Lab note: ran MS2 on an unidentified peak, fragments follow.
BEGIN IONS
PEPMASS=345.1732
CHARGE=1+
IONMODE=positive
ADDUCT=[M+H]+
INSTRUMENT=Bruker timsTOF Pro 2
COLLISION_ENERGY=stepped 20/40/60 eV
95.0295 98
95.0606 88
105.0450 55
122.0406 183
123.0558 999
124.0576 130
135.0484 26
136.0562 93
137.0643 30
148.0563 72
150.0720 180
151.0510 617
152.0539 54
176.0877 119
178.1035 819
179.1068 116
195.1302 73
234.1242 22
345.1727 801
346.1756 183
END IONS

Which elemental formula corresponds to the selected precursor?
C18H22FN4O2+
Main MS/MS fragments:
178.1035 C11H13FN+; 151.0510 C7H7N2O2+; 123.0558 C6H7N2O+
Loss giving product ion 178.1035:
C7H9N3O2
Formula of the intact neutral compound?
C18H21FN4O2
Structure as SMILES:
Cc1ccc(=O)n(CC(=O)NC2CCCN(c3cccc(F)c3)C2)n1
